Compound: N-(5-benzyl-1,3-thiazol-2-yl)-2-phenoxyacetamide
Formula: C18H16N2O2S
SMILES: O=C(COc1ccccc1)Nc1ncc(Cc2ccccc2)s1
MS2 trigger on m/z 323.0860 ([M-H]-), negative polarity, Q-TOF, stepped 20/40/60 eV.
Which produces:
BEGIN PEAKS
93.035(98) = C6H5O-
97.995(6) = C3H2N2S-
140.050(5)
175.050(5)
189.050(18) = C10H9N2S-
190.035(4)
265.080(13)
323.086(100) = C18H15N2O2S-
END PEAKS
